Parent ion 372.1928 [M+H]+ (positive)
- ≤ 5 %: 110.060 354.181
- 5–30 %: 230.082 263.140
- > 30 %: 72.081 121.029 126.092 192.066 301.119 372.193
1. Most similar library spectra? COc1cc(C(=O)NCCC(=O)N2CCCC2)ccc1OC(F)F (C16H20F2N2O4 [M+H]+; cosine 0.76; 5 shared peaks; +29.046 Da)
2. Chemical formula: C20H25N3O4
3. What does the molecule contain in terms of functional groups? amide, benzene ring, pyrrolidine
4. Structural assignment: Cc1noc(C)c1COc1ccc(C(=O)NCCC(=O)N2CCCC2)cc1
5. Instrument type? Bruker timsTOF Pro 2
6. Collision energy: 20 eV
7. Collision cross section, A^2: 203.4
